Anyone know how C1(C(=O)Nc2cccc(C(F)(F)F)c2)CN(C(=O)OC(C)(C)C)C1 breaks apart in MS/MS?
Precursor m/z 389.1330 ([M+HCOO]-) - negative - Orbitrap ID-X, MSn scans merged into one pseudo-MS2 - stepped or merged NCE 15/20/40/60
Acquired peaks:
41.9982   13
160.0377   12
214.0479   32
243.0745   36
343.1273   100
